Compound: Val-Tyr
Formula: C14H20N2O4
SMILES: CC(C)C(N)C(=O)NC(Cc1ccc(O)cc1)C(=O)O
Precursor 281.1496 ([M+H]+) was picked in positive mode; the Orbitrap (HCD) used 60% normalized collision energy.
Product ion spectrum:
strong (>30%): 72.0806 55.0541
medium (5-30%): 136.0757 123.0440
weak (<5%): 119.0490 91.0541 57.0572
